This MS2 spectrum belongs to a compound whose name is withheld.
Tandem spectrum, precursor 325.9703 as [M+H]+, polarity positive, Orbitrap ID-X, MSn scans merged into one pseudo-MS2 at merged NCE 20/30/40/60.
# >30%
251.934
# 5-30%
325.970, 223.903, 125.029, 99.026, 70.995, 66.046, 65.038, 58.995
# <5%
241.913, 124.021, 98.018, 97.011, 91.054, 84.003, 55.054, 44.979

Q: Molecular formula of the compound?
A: C9H12INO2S
Q: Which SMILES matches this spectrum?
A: CCOC(=O)C(C)(C)c1csc(I)n1
